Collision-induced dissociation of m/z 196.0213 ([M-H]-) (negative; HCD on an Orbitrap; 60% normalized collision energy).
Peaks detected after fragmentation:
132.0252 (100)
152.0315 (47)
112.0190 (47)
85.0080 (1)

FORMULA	C9H5F2NO2
SMILES	O=C(O)c1cc2c(F)ccc(F)c2[nH]1
